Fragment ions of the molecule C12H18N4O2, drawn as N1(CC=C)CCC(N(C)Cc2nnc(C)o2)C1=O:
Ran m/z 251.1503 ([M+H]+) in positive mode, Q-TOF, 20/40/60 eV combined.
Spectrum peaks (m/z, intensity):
167.1192 100
139.1235 17
72.0817 14
70.0661 5
251.1511 2
96.0815 2
